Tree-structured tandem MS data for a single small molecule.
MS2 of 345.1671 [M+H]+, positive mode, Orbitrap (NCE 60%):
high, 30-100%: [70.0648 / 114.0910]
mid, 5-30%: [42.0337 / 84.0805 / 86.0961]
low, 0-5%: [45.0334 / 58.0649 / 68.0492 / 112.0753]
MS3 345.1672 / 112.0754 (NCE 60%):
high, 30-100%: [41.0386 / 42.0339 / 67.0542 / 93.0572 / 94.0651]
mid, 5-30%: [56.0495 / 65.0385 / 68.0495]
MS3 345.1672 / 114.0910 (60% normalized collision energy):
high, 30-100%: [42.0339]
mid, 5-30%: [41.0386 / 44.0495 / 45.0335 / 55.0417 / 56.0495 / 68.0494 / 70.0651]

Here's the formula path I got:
C16H21N6O3+, minus C10H11N5O2 gives C6H10NO+
C16H21N6O3+, minus C10H9N5O2 gives C6H12NO+
Question: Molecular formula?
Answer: C16H20N6O3
Question: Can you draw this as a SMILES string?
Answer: NC(=O)c1ccc(C(=O)Nc2cnn(CCN3CCOCC3)c2)nc1
